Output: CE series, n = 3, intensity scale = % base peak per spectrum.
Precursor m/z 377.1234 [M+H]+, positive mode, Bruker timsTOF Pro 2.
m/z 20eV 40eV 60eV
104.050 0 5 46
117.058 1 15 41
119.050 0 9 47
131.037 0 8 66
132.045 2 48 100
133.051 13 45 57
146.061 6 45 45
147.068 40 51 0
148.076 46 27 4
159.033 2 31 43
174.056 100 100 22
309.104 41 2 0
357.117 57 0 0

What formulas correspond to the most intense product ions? 357.117 C18H15F2N4O2+. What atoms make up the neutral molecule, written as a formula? C18H15F3N4O2. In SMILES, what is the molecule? COc1cccc(-n2cc(C(=O)NCC(F)(F)c3cccc(F)c3)nn2)c1.
